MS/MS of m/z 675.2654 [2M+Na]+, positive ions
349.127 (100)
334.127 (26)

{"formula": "C17H18N4O3", "fragments": "349.127 C17H18N4NaO3+", "instrument": "Bruker timsTOF Pro 2", "collision_energy": "20 eV", "ccs": "255.2"}
